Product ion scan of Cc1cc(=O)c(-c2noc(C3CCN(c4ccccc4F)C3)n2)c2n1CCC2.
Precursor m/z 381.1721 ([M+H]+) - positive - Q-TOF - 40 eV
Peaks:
{122.041,8%(C7H5FN+)  162.070,8%(C10H9FN+)  164.087,40%(C10H11FN+)  175.087,18%  190.067,8%  190.098,100%(C10H12N3O+)  191.097,10%  381.173,7%(C21H22FN4O2+)}
